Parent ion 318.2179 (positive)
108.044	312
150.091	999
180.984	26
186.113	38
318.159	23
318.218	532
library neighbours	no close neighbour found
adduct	[M+H]+
neutral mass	317.2103
formula	C18H27N3O2
fragments	150.091 C9H12NO+, 108.044 C6H6NO+
groups	amide, tertiary amine, pyridine, pyrrolidine
smiles	C1CN(Cc2ccc(OCCC)nc2)CC1NC(=O)C1CCC1
name	N-{1-[(6-PROPOXYPYRIDIN-3-YL)METHYL]PYRROLIDIN-3-YL}CYCLOBUTANECARBOXAMIDE
instrument	Orbitrap ID-X
collision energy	20% (normalized)
